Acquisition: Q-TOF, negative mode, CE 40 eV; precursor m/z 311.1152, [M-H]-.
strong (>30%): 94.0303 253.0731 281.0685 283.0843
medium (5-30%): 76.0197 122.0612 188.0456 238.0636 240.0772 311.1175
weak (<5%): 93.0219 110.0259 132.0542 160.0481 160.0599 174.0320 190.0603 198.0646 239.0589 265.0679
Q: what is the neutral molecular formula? C16H16N4O3
Proposed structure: CCOc1ccc(C(=O)Nc2cc(-c3ccco3)nn2C)cn1
Exam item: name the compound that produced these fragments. 6-ethoxy-N-[3-(furan-2-yl)-1-methyl-1H-pyrazol-5-yl]pyridine-3-carboxamide
